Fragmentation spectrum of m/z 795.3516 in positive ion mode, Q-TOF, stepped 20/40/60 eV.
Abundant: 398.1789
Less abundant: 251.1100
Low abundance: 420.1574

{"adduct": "[2M+H]+", "neutral_mass": "397.1714", "formula": "C21H21F2N5O", "fragments": "398.1789 C21H22F2N5O+"}
